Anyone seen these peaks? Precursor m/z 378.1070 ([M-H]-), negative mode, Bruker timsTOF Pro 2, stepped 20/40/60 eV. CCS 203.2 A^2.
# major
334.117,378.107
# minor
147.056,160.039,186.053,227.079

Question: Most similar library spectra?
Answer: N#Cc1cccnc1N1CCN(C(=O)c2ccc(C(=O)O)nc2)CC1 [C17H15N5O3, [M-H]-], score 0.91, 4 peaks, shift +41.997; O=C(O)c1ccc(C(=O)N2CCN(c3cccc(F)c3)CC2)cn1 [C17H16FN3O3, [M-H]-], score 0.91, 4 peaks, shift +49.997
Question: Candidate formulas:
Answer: C18H16F3N3O3 (-0.3 ppm), C12H26FNO7S2 (+2.1 ppm), C14H26N3O3PS2 (-2.8 ppm), C12H23F2NO8S (+8.0 ppm), C13H22ClF4N3OS (+9.1 ppm); 128 CHNOPSFCl formulas within 10 ppm
Question: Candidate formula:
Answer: C18H16F3N3O3
Question: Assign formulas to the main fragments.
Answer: 334.117 C17H15F3N3O-, 186.053 C9H7F3N-, 160.039 C7H5F3N-, 147.056 C8H7N2O-
Question: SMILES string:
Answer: O=C(O)c1ccc(C(=O)N2CCN(c3ccc(C(F)(F)F)cc3)CC2)cn1
